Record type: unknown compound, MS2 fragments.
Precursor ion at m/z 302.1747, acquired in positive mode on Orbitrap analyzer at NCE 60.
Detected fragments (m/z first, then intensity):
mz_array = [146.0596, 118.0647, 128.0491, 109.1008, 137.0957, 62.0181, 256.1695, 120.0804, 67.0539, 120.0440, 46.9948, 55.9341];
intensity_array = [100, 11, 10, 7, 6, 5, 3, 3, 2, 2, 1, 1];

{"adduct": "[M+H]+", "formula": "C18H23NO3", "class": "Indoles and derivatives", "smiles": "CC1(C(=O)O)CCC(C(=O)N2CCc3ccccc32)C1(C)C"}
